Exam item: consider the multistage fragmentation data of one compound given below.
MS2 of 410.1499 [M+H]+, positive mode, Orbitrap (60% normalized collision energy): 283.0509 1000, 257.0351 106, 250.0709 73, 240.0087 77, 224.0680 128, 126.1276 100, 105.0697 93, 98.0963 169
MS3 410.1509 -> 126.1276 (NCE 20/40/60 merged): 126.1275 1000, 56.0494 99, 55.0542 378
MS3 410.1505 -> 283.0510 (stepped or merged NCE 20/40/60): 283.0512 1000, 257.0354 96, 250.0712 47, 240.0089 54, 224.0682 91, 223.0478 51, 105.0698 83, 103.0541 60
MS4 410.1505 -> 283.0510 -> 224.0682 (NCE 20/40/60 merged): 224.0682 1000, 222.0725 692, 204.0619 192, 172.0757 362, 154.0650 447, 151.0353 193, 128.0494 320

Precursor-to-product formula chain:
C20H23F3N3OS+ -(C12H7F3N2OS)-> C8H16N+
C20H23F3N3OS+ -(C7H13NO)-> C13H10F3N2S+ -(CHNS)-> C12H9F3N+
What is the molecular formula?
C20H22F3N3OS
Structure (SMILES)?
C(F)(F)(F)c1cc(-c2ccccc2)nc(SC(C)C(=O)N2CCCC(C)C2)n1
